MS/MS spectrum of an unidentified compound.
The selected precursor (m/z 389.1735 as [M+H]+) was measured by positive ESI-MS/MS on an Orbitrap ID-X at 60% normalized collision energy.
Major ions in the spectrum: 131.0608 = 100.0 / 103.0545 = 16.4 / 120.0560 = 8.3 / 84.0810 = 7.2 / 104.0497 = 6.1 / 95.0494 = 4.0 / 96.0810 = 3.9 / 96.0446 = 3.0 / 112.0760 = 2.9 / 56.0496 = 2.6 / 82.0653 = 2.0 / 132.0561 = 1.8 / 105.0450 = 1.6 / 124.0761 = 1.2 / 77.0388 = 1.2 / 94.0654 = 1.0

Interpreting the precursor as [M+H]+ gives M = 389.1735 - 1.0073, i.e. 388.1662 Da.
Formula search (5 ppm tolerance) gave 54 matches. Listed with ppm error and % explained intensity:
C19H25N4O3P -0.5 ppm, 100%
C18H21FN6O3 +0.8 ppm, 100%
C20H25ClN4O2 -1.0 ppm, 100%
C21H20N6O2 +3.7 ppm, 100%
Candidate C21H20N6O2 preferred (+3.7 ppm, RDBE 15); candidates such as C19H25N4O3P achieve the same coverage only with more heteroatom kinds.
Fragment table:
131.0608 C8H7N2+, loss of C13H14N4O2
120.0560 C6H6N3+, loss of C15H15N3O2
104.0497 C7H6N+, loss of C14H15N5O2
96.0810 C6H10N+, loss of C15H11N5O2
96.0446 C5H6NO+, loss of C16H15N5O
95.0494 C6H7O+, loss of C15H14N6O
84.0810 C5H10N+, loss of C16H11N5O2; tetrahydropyridinium (piperidine type)
Which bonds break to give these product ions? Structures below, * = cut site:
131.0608 *Cn1ncc2ccccc21
84.0810 *C1CCN(*)CC1
ID: O=C(Cn1ncc2ccccc21)N1CCC(c2nc(-c3ccccn3)no2)CC1  FORMULA: C21H20N6O2
